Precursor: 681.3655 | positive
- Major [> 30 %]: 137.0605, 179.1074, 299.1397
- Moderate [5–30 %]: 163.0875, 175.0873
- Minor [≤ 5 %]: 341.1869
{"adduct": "[2M+H]+", "formula": "C20H24N2O3", "fragments": "299.1397 C17H19N2O3+, 179.1074 C11H15O2+, 137.0605 C8H9O2+", "smiles": "COc1cc(CNc2ccc3c(c2)C(=O)NCC3)ccc1OC(C)C", "instrument": "Bruker timsTOF Pro 2", "collision_energy": "40 eV", "ccs": "255.8"}
